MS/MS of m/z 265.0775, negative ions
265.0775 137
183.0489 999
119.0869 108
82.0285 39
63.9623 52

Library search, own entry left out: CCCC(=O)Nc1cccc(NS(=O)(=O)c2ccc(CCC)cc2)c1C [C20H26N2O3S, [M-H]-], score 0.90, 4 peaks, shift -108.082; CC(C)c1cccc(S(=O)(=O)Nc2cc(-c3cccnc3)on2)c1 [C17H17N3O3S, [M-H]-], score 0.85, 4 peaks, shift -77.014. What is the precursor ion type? [M-H]-. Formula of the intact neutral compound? C11H14N4O2S. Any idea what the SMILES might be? Cc1cc(C)c(S(=O)(=O)Nc2ncn[nH]2)c(C)c1. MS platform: Orbitrap ID-X. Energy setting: NCE 30%.
